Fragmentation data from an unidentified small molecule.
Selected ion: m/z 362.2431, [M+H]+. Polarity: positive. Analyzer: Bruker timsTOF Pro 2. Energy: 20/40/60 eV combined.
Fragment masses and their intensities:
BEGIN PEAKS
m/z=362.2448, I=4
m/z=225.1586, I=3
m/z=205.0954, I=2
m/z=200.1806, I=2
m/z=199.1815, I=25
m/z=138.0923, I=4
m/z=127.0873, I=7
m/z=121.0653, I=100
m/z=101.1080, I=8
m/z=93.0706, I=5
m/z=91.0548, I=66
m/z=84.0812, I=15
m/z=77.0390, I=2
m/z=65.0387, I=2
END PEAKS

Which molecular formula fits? C20H31N3O3
Compound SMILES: CCC(CC)C(=O)N1CCC(NC(=O)NCc2ccccc2OC)CC1
